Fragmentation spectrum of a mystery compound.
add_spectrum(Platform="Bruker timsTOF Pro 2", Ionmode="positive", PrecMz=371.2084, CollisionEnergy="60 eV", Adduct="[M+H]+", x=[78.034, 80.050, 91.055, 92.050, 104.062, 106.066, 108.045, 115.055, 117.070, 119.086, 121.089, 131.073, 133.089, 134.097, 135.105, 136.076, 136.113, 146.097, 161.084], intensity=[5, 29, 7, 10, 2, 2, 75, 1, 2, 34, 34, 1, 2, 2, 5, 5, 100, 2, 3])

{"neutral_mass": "370.2005", "precursor_ion": "C20H27N4O3+", "fragments": "136.113 C9H14N+; 121.089 C8H11N+; 119.086 C9H11+; 108.045 C6H6NO+; 80.050 C5H6N+", "formula": "C20H26N4O3", "rdbe": "10", "groups": "amide; urea; benzene ring; pyridine", "name": "2-({[(2-ethoxypyridin-3-yl)methyl]carbamoyl}amino)-N-(2,4,6-trimethylphenyl)acetamide", "smiles": "CCOc1ncccc1CNC(=O)NCC(=O)Nc1c(C)cc(C)cc1C"}
